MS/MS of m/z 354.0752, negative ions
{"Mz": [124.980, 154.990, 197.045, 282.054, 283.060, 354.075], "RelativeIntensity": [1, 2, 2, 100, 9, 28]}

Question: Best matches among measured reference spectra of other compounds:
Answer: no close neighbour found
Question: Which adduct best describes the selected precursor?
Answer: [M-H]-
Question: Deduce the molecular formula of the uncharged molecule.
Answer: C16H18ClNO6
Question: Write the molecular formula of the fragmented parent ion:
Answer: C16H17ClNO6-
Question: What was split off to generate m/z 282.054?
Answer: C3H4O2
Question: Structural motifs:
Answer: carboxylic acid; amide; benzene ring; aryl chloride
Question: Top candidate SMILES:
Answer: O=C(O)CCN(CC1CCCO1)C(=O)c1cc(Cl)c2c(c1)OCO2
Question: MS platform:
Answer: Bruker timsTOF Pro 2
Question: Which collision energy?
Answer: 20 eV
Question: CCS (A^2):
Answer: 192.9
